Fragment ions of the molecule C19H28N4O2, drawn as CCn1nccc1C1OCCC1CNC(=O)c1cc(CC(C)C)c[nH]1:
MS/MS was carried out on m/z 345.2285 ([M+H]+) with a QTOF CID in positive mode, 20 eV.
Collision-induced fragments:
high, 30-100%: 167.1187 [C9H15N2O+]	179.1190 [C10H15N2O+]
mid, 5-30%: 150.0923 [C9H12NO+]	196.1452 [C10H18N3O+]	345.2295 [C19H29N4O2+]
low, 0-5%: 249.1610 [C14H21N2O2+]
Collision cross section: 189.0
